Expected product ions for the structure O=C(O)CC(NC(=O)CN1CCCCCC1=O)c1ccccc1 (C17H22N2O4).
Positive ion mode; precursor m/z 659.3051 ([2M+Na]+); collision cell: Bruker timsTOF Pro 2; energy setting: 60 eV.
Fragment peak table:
MZ: [126.0931, 176.0690, 193.0960, 194.0796, 341.1478]
relInt: [2, 35, 18, 7, 100]
